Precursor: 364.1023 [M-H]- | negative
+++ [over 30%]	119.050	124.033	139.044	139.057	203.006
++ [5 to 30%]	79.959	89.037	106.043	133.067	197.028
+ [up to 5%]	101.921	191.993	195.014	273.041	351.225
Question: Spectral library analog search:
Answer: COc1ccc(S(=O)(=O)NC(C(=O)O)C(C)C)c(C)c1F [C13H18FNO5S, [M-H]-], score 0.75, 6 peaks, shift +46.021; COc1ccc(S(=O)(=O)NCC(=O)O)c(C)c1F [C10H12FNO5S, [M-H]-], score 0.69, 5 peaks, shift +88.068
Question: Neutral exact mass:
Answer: 365.1097
Question: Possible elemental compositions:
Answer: C18H20FNO4S (-0.4 ppm), C8H16ClF4N9O (-1.8 ppm), C11H24ClNO10 (+1.9 ppm), C11H23ClF2N3O4P (+3.6 ppm), C9H21ClFN5O7 (-4.9 ppm); 103 CHNOPSFCl formulas within 10 ppm
Question: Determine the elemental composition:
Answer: C18H20FNO4S
Question: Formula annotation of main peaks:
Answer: 203.006 C7H6FNO3S-, 139.057 C8H8FO-, 124.033 C7H5FO-, 119.050 C8H7O-, 79.959 O3S-
Question: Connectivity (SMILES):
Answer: COc1ccc(S(=O)(=O)NCC2CCOc3ccccc32)c(C)c1F
Question: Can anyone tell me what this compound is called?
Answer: N-[(3,4-dihydro-2H-1-benzopyran-4-yl)methyl]-3-fluoro-4-methoxy-2-methylbenzene-1-sulfonamide
Question: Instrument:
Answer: Bruker timsTOF Pro 2
Question: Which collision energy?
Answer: 60 eV
Question: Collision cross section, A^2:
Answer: 194.2
